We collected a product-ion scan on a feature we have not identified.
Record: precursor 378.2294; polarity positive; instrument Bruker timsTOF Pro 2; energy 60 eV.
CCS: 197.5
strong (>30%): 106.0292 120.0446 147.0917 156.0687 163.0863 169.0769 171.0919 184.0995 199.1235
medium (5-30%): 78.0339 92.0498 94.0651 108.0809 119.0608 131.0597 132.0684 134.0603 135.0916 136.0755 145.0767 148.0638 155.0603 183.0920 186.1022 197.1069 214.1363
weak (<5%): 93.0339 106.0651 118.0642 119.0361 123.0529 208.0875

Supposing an [M+H]+ ion, M works out to 378.2294 - 1.0073 = 377.2221 Da.
The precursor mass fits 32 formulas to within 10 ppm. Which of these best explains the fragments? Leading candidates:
C22H27N5O +1.5 ppm, 99%
C19H28FN5O2 -1.5 ppm, 99%
C20H32N3O2P -2.9 ppm, 99%
C19H31N5OS -7.4 ppm, 99%
Candidate C22H27N5O preferred (+1.5 ppm, RDBE 12); candidates such as C19H28FN5O2 achieve the same coverage only with more heteroatom kinds.
Observed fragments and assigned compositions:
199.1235 C13H15N2+, loss of C9H13N3O
184.0995 C12H12N2+, loss of C10H16N3O
171.0919 C11H11N2+, loss of C11H17N3O
169.0769 C11H9N2+, loss of C11H19N3O
156.0687 C10H8N2+, loss of C12H20N3O
Annotation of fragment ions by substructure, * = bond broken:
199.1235 *CCCC(*)c1nc2ccccc2n1CC
184.0995 *CCC(*)c1nc2ccccc2n1CC
171.0919 *CC(*)c1nc2ccccc2n1CC
169.0769 *CC(*)c1nc2ccccc2n1CC
Record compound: ({5-[2-(1-ethyl-1H-1,3-benzodiazol-2-yl)pyrrolidine-1-carbonyl]pyridin-2-yl}methyl)dimethylamine [C22H27N5O] c1(C(=O)N2CCCC2c2nc3ccccc3n2CC)ccc(CN(C)C)nc1
